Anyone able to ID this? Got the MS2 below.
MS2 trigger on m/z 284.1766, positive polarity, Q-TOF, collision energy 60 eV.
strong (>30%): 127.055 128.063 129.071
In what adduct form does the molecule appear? [M+H]+. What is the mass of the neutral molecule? 283.1685. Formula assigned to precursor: C17H22N3O+. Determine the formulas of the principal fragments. 129.071 C10H9+; 128.063 C10H8+; 127.055 C10H7+. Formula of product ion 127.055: C10H7+. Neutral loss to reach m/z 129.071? C7H13N3O. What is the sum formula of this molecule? C17H21N3O. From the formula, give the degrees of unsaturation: 9. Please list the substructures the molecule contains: tertiary amine, benzene ring, pyrrolidine. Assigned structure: CC(C)(C)c1nc(CN2C3CCC2c2ccccc23)no1. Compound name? 11-[(5-tert-butyl-1,2,4-oxadiazol-3-yl)methyl]-11-azatricyclo[6.2.1.0,2,7]undeca-2,4,6-triene.
